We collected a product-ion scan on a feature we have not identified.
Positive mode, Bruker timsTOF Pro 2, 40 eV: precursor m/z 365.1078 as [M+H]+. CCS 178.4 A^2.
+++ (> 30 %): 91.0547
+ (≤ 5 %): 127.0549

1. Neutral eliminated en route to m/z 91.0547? C12H10N4O2S
2. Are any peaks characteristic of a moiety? 91.0547 = benzyl/tropylium
3. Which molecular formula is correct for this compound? C19H16N4O2S
4. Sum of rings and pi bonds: 14
5. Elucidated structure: O=S(=O)(Nc1nncn1Cc1ccccc1)c1ccc2ccccc2c1
